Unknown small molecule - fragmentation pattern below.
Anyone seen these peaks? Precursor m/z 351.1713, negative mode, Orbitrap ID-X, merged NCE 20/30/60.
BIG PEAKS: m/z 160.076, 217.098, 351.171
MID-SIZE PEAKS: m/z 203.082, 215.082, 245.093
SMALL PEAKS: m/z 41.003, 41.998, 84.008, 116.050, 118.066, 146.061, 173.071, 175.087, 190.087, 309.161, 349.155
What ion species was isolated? [M-H]-
Looking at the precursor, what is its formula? C21H23N2O3-
Base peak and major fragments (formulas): 245.093 C13H13N2O3-; 217.098 C12H13N2O2-; 215.082 C12H11N2O2-; 203.082 C11H11N2O2-; 160.076 C10H10NO-
The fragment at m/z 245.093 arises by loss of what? C8H10
Which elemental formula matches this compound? C21H24N2O3
Annotation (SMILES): Cc1cc(C)cc(C(O)CNC(=O)c2ccc3c(c2)CCN3C(C)=O)c1
